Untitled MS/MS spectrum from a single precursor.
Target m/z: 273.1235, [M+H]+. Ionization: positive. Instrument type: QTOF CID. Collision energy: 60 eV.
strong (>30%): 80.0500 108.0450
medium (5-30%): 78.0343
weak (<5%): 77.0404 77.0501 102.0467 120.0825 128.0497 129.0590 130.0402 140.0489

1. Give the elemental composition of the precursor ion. C15H17N2O3+
2. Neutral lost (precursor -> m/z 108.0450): C9H11NO2
3. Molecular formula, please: C15H16N2O3
4. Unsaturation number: 9
5. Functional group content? carboxylic acid, amide, benzene ring
6. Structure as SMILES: Cn1cccc1C(=O)NC(Cc1ccccc1)C(=O)O
7. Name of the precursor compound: (2R)-2-[(1-methyl-1H-pyrrol-2-yl)formamido]-3-phenylpropanoic acid
